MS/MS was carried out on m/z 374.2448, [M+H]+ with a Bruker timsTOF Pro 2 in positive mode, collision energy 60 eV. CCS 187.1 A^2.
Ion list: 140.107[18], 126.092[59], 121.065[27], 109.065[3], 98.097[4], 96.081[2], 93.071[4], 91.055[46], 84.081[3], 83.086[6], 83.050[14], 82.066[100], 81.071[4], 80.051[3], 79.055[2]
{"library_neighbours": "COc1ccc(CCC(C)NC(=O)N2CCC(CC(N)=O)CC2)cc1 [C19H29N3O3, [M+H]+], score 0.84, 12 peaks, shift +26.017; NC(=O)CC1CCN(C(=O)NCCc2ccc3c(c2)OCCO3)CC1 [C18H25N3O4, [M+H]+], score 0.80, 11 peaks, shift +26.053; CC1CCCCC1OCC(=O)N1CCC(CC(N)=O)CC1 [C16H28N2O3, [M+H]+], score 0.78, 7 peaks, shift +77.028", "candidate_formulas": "C19H36NO4P (-1.8 ppm), C21H31N3O3 (+2.6 ppm), C17H35F3NO2P (+4.8 ppm), C15H32N7O2P (+5.4 ppm), C19H30F3N3O (+9.2 ppm); 28 CHNOPSFCl formulas within 10 ppm", "formula": "C21H31N3O3", "precursor_ion": "C21H32N3O3+", "fragments": "140.107 C8H14NO+, 126.092 C7H12NO+, 121.065 C8H9O+, 98.097 C6H12N+, 91.055 C7H7+, 83.086 C6H11+, 83.050 C5H7O+, 82.066 C5H8N+", "smiles": "CNC(=O)CC1CCN(C(=O)NCC2(c3ccccc3OC)CCC2)CC1", "name": "N-{[1-(2-methoxyphenyl)cyclobutyl]methyl}-4-[(methylcarbamoyl)methyl]piperidine-1-carboxamide"}
